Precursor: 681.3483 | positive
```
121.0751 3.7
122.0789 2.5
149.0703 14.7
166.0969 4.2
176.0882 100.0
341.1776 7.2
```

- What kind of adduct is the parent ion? [2M+H]+
- Which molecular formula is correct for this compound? C19H21FN4O
- Note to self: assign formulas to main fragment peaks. 341.1776 C19H22FN4O+, 166.0969 C8H12N3O+, 149.0703 C8H9N2O+, 121.0751 C7H9N2+
- State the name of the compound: N-[2-(6-fluoro-1-methyl-1H-indol-3-yl)ethyl]-4,5,6,7-tetrahydro-1H-indazole-6-carboxamide
- What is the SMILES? Cn1cc(CCNC(=O)C2CCc3cn[nH]c3C2)c2ccc(F)cc21
- Instrument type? Bruker timsTOF Pro 2
- CE: 60 eV
- CCS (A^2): 247.7
